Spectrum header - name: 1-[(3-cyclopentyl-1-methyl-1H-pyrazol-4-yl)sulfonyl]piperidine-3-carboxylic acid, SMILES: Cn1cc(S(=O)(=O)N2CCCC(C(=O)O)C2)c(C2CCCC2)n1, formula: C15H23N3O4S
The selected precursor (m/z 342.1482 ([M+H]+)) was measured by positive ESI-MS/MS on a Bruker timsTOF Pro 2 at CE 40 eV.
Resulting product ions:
84.081 / 37%
109.077 / 66%
141.049 / 100%
145.007 / 83%
148.022 / 33%
151.033 / 75%
153.049 / 84%
164.039 / 30%
167.065 / 38%
177.049 / 94%
195.060 / 31%
213.070 / 79%
CCS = 177.2
